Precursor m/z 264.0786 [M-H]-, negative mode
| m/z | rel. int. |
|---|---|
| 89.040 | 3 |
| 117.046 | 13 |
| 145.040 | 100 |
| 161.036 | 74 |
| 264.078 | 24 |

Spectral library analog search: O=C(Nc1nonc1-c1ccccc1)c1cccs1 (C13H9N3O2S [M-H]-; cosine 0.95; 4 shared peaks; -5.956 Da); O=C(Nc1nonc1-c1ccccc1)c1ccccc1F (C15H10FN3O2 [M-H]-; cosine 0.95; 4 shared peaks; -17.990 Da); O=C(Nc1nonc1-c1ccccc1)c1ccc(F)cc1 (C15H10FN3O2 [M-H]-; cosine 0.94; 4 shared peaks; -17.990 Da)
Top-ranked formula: C15H11N3O2
Structure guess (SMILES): O=C(Nc1nonc1-c1ccccc1)c1ccccc1
Instrument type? Bruker timsTOF Pro 2
Energy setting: 20/40/60 eV combined
